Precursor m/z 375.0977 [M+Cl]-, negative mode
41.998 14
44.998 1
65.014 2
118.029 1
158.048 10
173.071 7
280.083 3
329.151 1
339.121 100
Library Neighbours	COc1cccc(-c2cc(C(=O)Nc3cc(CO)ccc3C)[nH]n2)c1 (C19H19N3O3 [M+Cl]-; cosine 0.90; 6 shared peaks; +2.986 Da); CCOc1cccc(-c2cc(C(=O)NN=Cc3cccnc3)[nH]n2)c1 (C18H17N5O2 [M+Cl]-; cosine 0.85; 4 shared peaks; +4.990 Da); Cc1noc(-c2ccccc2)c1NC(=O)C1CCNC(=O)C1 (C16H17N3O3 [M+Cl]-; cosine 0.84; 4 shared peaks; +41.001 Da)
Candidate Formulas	C8H17F5N6O3 (+0.2 ppm), C16H16N6O3 (-0.3 ppm), C18H19F3O3 (-1.0 ppm), C9H21F4N4O3P (-1.3 ppm); 35 CHNOPSFCl formulas within 5 ppm
Formula	C16H16N6O3
Precursor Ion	C16H16ClN6O3-
Groups	amide; methoxy; benzene ring; pyrazole
Smiles	[nH]1nc(-c2cccc(OC)c2)cc1C(=O)Nc1cnn(CC(N)=O)c1
Name	N-[1-(carbamoylmethyl)-1H-pyrazol-4-yl]-3-(3-methoxyphenyl)-1H-pyrazole-5-carboxamide
Instrument	Orbitrap ID-X
Collision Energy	NCE 15/20/60 merged
